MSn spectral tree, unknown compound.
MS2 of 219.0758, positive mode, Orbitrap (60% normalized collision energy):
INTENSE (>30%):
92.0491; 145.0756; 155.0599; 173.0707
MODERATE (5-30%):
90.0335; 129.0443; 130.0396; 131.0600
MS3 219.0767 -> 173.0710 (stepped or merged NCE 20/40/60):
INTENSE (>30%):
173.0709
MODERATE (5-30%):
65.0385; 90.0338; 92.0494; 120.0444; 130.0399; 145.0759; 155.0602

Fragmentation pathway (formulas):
C11H11N2O3+ -(CH2O2)-> C10H9N2O+
1. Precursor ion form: [M+H]+
2. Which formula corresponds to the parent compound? C11H10N2O3
3. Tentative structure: O=C(O)CCc1nc2ccccc2[nH]c1=O
